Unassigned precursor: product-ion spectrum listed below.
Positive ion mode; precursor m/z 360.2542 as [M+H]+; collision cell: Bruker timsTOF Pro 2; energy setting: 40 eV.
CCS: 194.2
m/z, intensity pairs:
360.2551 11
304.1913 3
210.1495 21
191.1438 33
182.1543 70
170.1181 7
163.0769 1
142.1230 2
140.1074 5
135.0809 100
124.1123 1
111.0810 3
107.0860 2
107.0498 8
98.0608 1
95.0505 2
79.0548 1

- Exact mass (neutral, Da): 359.2460
- Write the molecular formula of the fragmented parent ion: C22H34NO3+
- Fragment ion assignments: 210.1495 C12H20NO2+, 191.1438 C13H19O+, 182.1543 C11H20NO+, 170.1181 C9H16NO2+, 140.1074 C8H14NO+, 135.0809 C9H11O+, 111.0810 C7H11O+, 107.0498 C7H7O+
- Annotation, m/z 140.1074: C8H14NO+
- Loss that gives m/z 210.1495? C10H14O
- Chemical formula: C22H33NO3
- how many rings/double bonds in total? 7
- What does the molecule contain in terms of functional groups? amide, benzene ring, pyrrolidine
- Proposed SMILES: CC(C)COc1ccc(C(C)(C)C(=O)N2CCC3(CCCOC3)C2)cc1
- Name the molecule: 2-methyl-2-[4-(2-methylpropoxy)phenyl]-1-{7-oxa-2-azaspiro[4.5]decan-2-yl}propan-1-one
